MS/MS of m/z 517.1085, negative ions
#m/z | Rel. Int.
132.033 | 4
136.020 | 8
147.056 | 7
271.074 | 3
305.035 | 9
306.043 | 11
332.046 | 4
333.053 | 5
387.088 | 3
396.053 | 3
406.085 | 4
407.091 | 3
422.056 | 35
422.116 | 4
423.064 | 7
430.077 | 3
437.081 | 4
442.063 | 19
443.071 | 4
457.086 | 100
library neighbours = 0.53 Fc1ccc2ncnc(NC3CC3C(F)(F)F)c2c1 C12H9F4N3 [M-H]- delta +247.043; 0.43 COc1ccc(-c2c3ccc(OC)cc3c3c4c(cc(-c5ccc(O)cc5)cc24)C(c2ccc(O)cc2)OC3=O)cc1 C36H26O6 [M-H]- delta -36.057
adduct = [M-H]-
candidate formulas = C27H20ClFN4O4 (+0.1 ppm), C21H20F5N4O4P (+3.0 ppm), C17H28FN2O11PS (+4.3 ppm); 296 CHNOPSFCl formulas within 5 ppm
formula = C27H20ClFN4O4
fragments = 457.086 C25H15ClFN4O2-, 306.043 C17H9ClN3O-, 136.020 C7H3FNO-
class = Benzazepines
groups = carboxylic acid, methoxy, aniline nitrogen, benzene ring, pyrimidine, aryl fluoride, aryl chloride
smiles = COc1cc(Nc2ncc3c(n2)-c2ccc(Cl)cc2C(c2c(F)cccc2OC)=NC3)ccc1C(=O)O
name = Alisertib
instrument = Orbitrap ID-X
collision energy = NCE 60
